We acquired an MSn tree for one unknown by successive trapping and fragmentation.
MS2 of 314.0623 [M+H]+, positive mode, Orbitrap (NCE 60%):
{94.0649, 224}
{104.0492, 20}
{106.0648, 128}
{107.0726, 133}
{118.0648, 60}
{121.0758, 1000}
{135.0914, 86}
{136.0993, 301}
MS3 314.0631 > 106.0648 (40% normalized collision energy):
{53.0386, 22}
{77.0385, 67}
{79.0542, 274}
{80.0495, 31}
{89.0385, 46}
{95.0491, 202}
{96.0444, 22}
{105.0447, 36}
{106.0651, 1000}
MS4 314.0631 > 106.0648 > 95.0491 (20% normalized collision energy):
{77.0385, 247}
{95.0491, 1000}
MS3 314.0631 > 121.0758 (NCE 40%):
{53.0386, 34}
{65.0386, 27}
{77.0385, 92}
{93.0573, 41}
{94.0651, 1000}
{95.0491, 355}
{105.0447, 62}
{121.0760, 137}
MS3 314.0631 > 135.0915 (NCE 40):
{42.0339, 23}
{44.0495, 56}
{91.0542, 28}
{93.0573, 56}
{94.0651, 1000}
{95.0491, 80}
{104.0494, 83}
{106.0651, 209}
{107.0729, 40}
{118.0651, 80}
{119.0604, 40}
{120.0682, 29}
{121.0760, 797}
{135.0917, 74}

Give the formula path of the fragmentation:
C12H16N3O3S2+ -(C5H8N2O3S2)-> C7H8N+
C12H16N3O3S2+ -(C5H7NO3S2)-> C7H9N2+
C12H16N3O3S2+ -(C4H5NO3S2)-> C8H11N2+
Question: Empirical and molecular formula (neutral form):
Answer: C12H15N3O3S2
Question: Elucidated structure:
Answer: COc1cc(S(=O)(=O)Nc2ccccc2N(C)C)sn1
